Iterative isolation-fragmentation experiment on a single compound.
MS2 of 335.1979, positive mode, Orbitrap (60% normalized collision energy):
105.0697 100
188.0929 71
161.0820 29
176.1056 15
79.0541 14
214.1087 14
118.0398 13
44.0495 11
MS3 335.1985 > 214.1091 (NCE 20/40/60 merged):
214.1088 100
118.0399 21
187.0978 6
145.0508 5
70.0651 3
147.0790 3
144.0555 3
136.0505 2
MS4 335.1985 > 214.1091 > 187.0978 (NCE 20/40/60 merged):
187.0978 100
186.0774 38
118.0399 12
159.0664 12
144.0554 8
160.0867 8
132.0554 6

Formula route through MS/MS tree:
C19H23N6+ -(C8H11N)-> C11H12N5+ -(CHN)-> C10H11N4+
adduct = [M+H]+
formula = C19H22N6
smiles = c1ccc(CCN2CCN(c3cc(-n4ccnc4)ncn3)CC2)cc1
